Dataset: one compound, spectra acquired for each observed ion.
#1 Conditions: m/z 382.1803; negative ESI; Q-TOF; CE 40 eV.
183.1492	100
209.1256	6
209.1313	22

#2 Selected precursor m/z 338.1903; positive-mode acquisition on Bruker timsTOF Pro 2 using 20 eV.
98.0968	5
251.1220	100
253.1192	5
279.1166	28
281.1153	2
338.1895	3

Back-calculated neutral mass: 337.1821 from 382.1803 as [M+HCOO]-; 337.1830 from 338.1903 as [M+H]+.
formula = C17H27N3O2S
fragments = from the [M+HCOO]- precursor, 183.1492 C10H19N2O-
smiles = CCCNC(=O)C1(NC(=O)Cc2csc(CC)n2)CCCCC1
